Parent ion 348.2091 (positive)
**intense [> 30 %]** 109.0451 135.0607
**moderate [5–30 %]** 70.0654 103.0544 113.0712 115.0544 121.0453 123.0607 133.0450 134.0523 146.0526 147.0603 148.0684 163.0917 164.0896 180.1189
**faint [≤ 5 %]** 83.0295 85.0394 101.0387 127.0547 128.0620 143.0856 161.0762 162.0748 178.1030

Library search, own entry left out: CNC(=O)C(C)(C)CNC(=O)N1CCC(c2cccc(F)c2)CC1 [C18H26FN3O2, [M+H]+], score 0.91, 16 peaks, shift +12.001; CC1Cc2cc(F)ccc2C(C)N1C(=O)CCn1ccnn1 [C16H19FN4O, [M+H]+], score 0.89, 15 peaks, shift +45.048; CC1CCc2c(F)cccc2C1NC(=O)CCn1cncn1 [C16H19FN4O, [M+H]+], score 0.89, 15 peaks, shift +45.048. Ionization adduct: [M+H]+. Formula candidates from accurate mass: C14H29F4N3S (0.0 ppm), C18H31ClFNO2 (-2.6 ppm), C19H26FN3O2 (+2.6 ppm), C16H30ClF4N (+4.4 ppm); 28 CHNOPSFCl formulas within 10 ppm. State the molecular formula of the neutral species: C19H26FN3O2. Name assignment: 4-(3-fluorophenyl)-N-(1-propanoylpyrrolidin-3-yl)piperidine-1-carboxamide. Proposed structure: CCC(=O)N1CCC(NC(=O)N2CCC(c3cccc(F)c3)CC2)C1. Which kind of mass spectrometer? Bruker timsTOF Pro 2. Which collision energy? 60 eV. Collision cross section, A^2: 189.3.
